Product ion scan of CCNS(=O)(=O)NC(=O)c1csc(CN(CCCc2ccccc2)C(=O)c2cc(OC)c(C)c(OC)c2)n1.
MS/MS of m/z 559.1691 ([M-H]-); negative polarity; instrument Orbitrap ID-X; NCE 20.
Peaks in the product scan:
```
(77.965,41.2) NO2S-
(124.007,12.7)
(452.163,4.8) C24H26N3O4S-
(559.167,100.0) C26H31N4O6S2-
```
